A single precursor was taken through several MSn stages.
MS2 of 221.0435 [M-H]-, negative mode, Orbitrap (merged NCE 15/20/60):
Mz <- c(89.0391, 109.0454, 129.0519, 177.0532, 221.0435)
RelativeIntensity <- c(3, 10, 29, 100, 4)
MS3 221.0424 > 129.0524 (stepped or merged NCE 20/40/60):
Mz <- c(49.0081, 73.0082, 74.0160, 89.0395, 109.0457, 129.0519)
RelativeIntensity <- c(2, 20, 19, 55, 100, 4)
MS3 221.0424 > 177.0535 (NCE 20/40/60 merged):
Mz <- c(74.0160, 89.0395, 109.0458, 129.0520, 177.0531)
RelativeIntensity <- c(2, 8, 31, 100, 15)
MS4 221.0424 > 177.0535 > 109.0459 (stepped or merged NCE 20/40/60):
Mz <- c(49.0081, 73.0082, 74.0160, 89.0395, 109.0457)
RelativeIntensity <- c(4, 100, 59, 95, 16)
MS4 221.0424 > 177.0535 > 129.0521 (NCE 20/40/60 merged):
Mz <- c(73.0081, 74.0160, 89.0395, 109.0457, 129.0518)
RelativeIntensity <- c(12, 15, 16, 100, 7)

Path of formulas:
C9H8F3O3- -(C2HFO3)-> C7H7F2-
C9H8F3O3- -(CO2)-> C8H8F3O- -(CHFO)-> C7H7F2-
Formula	C9H9F3O3
Smiles	CC(C)c1occ(C(F)(F)F)c1C(=O)O
